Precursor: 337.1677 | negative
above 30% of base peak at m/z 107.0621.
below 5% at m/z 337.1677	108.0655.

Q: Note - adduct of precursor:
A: [M-H]-
Q: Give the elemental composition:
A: C19H22N4O2
Q: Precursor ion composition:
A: C19H21N4O2-
Q: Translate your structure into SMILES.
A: Cc1cc(NC(=O)NCC2CC(=O)N(Cc3ccccc3)C2)ccn1
Q: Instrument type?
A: Bruker timsTOF Pro 2
Q: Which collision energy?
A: 20 eV
Q: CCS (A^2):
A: 186.1
